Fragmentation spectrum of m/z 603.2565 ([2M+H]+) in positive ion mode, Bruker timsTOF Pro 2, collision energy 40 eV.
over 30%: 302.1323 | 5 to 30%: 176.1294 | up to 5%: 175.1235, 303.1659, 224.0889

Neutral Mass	301.1249
Fragments	302.1323 C16H20N3OS+; 176.1294 C11H16N2+; 175.1235 C11H15N2+
Formula	C16H19N3OS
Groups	amide, pyridine, thiazole
Smiles	Cc1nc(C(=O)N2CCCCCC2c2ccncc2)cs1
